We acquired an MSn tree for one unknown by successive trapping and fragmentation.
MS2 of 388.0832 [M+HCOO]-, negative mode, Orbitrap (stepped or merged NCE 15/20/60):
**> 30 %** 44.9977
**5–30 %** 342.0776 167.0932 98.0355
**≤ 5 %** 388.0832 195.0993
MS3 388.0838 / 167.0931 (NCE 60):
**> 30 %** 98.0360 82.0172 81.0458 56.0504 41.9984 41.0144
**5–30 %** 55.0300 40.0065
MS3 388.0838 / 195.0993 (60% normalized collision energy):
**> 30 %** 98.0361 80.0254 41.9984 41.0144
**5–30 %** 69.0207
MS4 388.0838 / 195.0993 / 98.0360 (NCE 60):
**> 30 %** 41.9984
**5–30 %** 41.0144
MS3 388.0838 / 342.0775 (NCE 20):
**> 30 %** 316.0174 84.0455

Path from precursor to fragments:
C16H20Cl2N3O4-, minus CH2O2 gives C15H18Cl2N3O2-
formula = C15H19Cl2N3O2
smiles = CC(CN1CCCC1=O)NC(=O)NCc1cccc(Cl)c1Cl
